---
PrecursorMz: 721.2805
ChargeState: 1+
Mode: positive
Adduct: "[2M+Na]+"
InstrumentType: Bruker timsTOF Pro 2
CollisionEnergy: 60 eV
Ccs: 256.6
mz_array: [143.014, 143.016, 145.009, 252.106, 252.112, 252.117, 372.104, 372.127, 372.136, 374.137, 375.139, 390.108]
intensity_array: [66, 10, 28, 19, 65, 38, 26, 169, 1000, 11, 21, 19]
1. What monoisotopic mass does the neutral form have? 349.1460
2. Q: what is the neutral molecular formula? C17H23N3O3S
3. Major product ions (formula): 252.112 C13H15N3NaO+; 143.014 C4H8NaO2S+
4. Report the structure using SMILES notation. CCS(=O)(=O)CCn1cc(NC(=O)CCc2ccc(C)cc2)cn1
5. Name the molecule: N-{1-[2-(ethanesulfonyl)ethyl]-1H-pyrazol-4-yl}-3-(4-methylphenyl)propanamide
